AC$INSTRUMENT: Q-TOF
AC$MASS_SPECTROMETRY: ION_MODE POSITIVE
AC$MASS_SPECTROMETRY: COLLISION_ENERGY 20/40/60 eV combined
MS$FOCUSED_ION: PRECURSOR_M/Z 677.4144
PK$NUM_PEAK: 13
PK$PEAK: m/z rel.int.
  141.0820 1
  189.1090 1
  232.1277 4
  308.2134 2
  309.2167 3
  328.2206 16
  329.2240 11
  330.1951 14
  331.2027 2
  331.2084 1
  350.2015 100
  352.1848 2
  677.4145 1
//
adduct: [2M+Na]+
neutral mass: 327.2122
formula: C17H27F2N3O
smiles: CCN(C(=O)Cc1c(C)nn(C(F)F)c1C)C1CCCCC1C
